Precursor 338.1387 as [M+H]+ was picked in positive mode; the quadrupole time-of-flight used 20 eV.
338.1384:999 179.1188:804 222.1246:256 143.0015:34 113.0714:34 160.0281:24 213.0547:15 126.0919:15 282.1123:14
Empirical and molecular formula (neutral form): C15H20ClN5O2
Note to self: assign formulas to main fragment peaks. 222.1246 C11H16N3O2+, 143.0015 C5H4ClN2O+, 113.0714 C5H9N2O+
Which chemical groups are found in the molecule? amide; pyrazole; aryl chloride
Structure, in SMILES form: C(=O)(NC1CCC(Cc2nnc(CC)o2)C1)c1c(Cl)cnn1C
